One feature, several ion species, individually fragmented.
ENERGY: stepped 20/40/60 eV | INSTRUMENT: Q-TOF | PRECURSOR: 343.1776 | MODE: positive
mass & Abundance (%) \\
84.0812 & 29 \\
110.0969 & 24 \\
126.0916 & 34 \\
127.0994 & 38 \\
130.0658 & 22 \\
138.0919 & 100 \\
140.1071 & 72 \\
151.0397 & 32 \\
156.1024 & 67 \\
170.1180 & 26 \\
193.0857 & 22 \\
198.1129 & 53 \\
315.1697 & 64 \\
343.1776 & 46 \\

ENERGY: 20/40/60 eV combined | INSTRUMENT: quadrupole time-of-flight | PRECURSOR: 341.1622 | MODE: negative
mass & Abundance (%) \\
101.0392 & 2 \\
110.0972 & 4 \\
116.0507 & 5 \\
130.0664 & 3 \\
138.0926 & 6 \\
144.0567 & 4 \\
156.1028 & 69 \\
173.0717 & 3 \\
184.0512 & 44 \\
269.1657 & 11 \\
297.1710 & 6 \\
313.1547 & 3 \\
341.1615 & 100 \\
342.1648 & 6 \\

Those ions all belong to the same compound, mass 342.1703 from 343.1776 as [M+H]+; 342.1695 from 341.1622 as [M-H]-.
1. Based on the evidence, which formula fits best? C18H22N4O3
2. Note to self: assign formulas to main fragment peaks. from the [M+H]+ precursor, 198.1129 C10H16NO3+; 156.1024 C8H14NO2+; 140.1071 C8H14NO+; 138.0919 C8H12NO+; 126.0916 C7H12NO+
3. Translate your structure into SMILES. O=C(O)CCC1CCCCN1C(=O)Cn1cc(-c2ccccc2)nn1
